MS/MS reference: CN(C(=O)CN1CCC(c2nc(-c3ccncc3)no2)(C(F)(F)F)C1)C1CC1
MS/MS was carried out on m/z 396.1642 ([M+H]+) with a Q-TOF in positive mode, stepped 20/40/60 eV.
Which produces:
78.0338 = 14 C5H4N+,
132.0562 = 94 C7H6N3+,
146.0715 = 2 C8H8N3+,
150.0531 = 28 C6H7F3N+,
297.0964 = 100 C13H12F3N4O+,
396.1644 = 56 C18H21F3N5O2+
